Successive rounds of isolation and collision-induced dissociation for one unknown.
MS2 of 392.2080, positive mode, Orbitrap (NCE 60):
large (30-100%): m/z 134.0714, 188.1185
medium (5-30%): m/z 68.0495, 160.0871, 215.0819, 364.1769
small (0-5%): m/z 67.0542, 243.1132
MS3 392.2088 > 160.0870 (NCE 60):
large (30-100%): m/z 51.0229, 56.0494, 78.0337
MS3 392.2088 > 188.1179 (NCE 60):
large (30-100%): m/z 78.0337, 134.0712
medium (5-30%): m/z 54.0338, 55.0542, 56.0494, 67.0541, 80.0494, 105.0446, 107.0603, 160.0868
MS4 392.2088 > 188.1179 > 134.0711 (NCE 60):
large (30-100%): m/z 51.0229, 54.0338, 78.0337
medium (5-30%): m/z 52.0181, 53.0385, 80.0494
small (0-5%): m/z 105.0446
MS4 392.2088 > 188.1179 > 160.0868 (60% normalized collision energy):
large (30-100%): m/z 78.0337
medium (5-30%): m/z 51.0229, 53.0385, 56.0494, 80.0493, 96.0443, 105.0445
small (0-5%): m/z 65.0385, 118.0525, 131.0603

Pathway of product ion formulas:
C22H26N5O2+ -(C13H16N2O2)-> C9H10N3+
C22H26N5O2+ -(C11H12N2O2)-> C11H14N3+ -(C4H6)-> C7H8N3+
C22H26N5O2+ -(C11H12N2O2)-> C11H14N3+ -(C2H4)-> C9H10N3+
Q: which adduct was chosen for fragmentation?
[M+H]+
Top-ranked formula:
C22H25N5O2
Deduced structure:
O=C1CN(C2CCN(c3cc(C4CCC4)ncn3)CC2)C(=O)N1c1ccccc1
Identity:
1-[1-(6-cyclobutylpyrimidin-4-yl)piperidin-4-yl]-3-phenylimidazolidine-2,4-dione
